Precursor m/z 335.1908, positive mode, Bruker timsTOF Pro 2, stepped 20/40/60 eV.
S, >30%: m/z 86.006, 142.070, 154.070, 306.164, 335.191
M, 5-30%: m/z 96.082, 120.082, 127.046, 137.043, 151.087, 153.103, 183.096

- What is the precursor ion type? [M+H]+
- Monoisotopic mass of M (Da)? 334.1827
- Precursor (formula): C17H27N4OS+
- Peak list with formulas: 306.164 C16H24N3OS+; 183.096 C9H15N2S+; 154.070 C8H12NS+; 142.070 C7H12NS+; 137.043 C8H9S+; 127.046 C6H9NS+; 120.082 C8H10N+; 86.006 C3H4NS+
- Assign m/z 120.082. C8H10N+
- Precursor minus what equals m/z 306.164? CH3N
- Molecular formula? C17H26N4OS
- How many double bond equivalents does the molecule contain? 7
- Functional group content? secondary amine; pyrazole; thiazole
- Structure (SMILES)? Cn1nccc1C1OCCC1CNCc1cnc(C(C)(C)C)s1
